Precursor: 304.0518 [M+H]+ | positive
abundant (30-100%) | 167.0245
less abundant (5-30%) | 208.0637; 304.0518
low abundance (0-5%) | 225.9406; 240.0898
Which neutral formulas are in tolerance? C8H8F2N7O2P (0.0 ppm), C11H14ClN3O3S (+0.3 ppm), C11H12Cl2FN5 (-2.8 ppm), C6H9ClF3N7O2 (-4.3 ppm); 30 CHNOPSFCl formulas within 5 ppm. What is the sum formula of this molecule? C11H14ClN3O3S. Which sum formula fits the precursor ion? C11H15ClN3O3S+. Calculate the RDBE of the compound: 6. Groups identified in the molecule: methoxy; aniline nitrogen; sulfonamide; benzene ring; pyrazole; aryl chloride. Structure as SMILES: COC(C)CS(=O)(=O)Nc1cc(Cl)cc2cn[nH]c12. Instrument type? Orbitrap ID-X. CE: NCE 15%.
